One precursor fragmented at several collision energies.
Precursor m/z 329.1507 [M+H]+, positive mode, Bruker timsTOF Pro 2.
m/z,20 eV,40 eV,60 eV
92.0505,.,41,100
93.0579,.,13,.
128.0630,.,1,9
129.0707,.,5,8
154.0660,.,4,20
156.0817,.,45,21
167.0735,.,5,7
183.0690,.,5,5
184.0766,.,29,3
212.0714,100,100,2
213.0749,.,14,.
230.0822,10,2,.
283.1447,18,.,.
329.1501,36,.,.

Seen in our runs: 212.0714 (C13H10NO2+) tops the low-energy scan, 92.0505 (C6H6N+) tops the high-energy scan.
1. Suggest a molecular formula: C18H20N2O4
2. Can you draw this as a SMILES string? CC(C)C(NC(=O)c1cccc(OCc2cccnc2)c1)C(=O)O
